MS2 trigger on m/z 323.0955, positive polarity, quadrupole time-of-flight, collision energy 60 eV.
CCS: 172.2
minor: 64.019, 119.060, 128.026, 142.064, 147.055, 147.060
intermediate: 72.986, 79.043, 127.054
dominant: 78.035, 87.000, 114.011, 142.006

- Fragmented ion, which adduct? [M+H]+
- Give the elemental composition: C16H16ClFN2O2
- Fragmentation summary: 147.060 C10H8F+; 127.054 C10H7+; 114.011 C5H5ClN+
- Identify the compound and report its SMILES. C1C(O)CC(c2ccc(F)cc2)N1C(=O)c1cc(Cl)cn1C
